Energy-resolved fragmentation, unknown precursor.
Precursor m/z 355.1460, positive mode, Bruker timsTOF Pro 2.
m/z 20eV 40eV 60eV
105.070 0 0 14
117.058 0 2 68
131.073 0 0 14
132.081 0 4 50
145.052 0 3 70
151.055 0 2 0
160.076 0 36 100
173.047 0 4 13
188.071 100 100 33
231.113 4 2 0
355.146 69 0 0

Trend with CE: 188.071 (C11H10NO2+) dominant early, 160.076 (C10H10NO+) dominant late.
Q: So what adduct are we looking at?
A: [M+H]+
Q: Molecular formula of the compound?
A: C20H19FN2O3
Q: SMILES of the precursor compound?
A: CC1(C)C(=O)Nc2cc(C(=O)N3CCOc4cccc(F)c4C3)ccc21
Q: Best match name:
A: 6-(6-fluoro-2,3,4,5-tetrahydro-1,4-benzoxazepine-4-carbonyl)-3,3-dimethyl-2,3-dihydro-1H-indol-2-one
